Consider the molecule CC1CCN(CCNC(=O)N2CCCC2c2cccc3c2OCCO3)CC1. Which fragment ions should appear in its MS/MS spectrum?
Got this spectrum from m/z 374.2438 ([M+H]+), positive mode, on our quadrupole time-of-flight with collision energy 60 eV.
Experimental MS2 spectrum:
Ion m/z | 84.082 | 91.055 | 99.056 | 105.071 | 115.055 | 117.071 | 118.042 | 126.129 | 133.066 | 145.066 | 146.073 | 149.061 | 163.040 | 169.135 | 174.068 | 189.092
RA | 6 | 6 | 18 | 9 | 15 | 34 | 8 | 20 | 16 | 19 | 9 | 29 | 14 | 29 | 50 | 100
ann | C5H10N+ | C7H7+ | C4H7N2O+ | C8H9+ | C9H7+ | C9H9+ | - | C8H16N+ | C9H9O+ | C10H9O+ | - | C9H9O2+ | - | C9H17N2O+ | - | C12H13O2+
CCS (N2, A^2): 193.1
